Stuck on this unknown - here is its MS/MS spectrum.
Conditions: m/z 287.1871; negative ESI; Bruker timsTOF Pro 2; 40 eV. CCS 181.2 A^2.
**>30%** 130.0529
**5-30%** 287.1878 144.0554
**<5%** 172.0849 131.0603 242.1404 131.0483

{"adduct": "[M-H]-", "formula": "C16H24N4O", "smiles": "COCCN1CCC(NCc2ccc3nc[nH]c3c2)CC1", "name": "N-[(1H-1,3-benzodiazol-5-yl)methyl]-1-(2-methoxyethyl)piperidin-4-amine"}
